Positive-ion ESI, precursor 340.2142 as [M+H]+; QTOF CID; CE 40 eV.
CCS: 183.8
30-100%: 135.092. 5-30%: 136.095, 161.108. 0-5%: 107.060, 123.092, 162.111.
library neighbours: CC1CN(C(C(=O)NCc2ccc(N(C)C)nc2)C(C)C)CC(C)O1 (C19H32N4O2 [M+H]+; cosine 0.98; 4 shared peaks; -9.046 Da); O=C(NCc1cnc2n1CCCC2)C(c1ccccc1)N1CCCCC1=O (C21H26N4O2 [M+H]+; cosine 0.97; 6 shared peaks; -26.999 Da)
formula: C19H25N5O
groups: amide; tertiary amine; pyridine; pyrrolidine; imidazole
name: N-({5H,6H,7H,8H-imidazo[1,2-a]pyridin-3-yl}methyl)-1-[(pyridin-2-yl)methyl]pyrrolidine-2-carboxamide
smiles: C1(C(=O)NCc2cnc3n2CCCC3)CCCN1Cc1ccccn1
